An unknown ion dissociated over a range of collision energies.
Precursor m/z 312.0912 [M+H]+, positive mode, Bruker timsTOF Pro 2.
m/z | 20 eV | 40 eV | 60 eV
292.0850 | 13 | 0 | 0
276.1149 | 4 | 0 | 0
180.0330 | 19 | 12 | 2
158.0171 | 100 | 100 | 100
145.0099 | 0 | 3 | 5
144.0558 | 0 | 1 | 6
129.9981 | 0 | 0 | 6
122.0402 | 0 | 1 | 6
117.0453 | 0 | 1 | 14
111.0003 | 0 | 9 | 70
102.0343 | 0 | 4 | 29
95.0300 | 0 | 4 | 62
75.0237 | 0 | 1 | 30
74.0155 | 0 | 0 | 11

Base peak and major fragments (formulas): 292.0850 C14H15ClN3O2+, 158.0171 C7H6ClFN+, 102.0343 C7H4N+, 95.0300 C6H4F+. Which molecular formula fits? C14H15ClFN3O2. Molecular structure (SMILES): Fc1cccc(Cl)c1NCc1noc(C2CCOCC2)n1. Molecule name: 2-chloro-6-fluoro-N-{[5-(oxan-4-yl)-1,2,4-oxadiazol-3-yl]methyl}aniline.
